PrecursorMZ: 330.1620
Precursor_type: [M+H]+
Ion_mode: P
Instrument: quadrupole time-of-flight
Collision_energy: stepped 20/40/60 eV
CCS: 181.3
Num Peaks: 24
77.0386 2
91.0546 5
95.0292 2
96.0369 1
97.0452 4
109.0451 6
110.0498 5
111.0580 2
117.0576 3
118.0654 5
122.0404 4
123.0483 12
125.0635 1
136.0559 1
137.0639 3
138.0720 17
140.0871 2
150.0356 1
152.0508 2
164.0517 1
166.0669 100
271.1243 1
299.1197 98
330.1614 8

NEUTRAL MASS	329.1540
PRECURSOR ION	C18H21FN3O2+
FRAGMENTS	299.1197 C17H16FN2O2+; 166.0669 C9H9FNO+; 138.0720 C8H9FN+
NEUTRAL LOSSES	CH5N (methylamine) to 299.1197
DIAGNOSTIC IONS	109.0451 = fluorobenzyl, 77.0386 = phenyl
FORMULA	C18H20FN3O2
RDBE	10
GROUPS	amide; aniline nitrogen; benzene ring; aryl fluoride
SMILES	CNC(=O)c1ccc(C)c(NC(=O)c2ccc(N(C)C)c(F)c2)c1
